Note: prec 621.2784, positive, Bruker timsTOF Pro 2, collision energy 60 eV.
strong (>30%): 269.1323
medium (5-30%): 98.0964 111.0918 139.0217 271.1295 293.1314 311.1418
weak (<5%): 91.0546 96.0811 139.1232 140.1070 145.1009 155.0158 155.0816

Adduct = [2M+H]+
Formula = C15H22N2O3S
Fragments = 311.1418 C15H23N2O3S+; 293.1314 C15H21N2O2S+; 155.0158 C7H7O2S+; 140.1070 C8H14NO+; 139.0217 C7H7OS+; 111.0918 C6H11N2+; 98.0964 C6H12N+; 91.0546 C7H7+
Smiles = CC(=O)N1CCCC(CNS(=O)(=O)c2ccc(C)cc2)C1
